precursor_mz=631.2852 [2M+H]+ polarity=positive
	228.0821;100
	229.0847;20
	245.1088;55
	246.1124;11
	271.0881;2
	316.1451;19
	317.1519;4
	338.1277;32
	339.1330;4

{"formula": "C17H18FN3O2", "precursor_ion": "C34H37F2N6O4+", "fragments": "316.1451 C17H19FN3O2+; 245.1088 C14H14FN2O+; 228.0821 C14H11FNO+", "smiles": "C(NC(=O)NCC)c1cccc(NC(=O)c2cccc(F)c2)c1", "instrument": "Bruker timsTOF Pro 2", "collision_energy": "40 eV", "ccs": "241.8"}
